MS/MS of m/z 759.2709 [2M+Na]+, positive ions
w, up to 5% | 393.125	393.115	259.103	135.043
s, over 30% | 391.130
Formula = C17H24N2O5S
Fragments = 391.130 C17H24N2NaO5S+
Smiles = N(C(=O)CN(CC)Cc1ccc2c(c1)OCO2)C1(C)CCS(=O)(=O)C1
Instrument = Bruker timsTOF Pro 2
Collision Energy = 60 eV
Ccs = 262.0
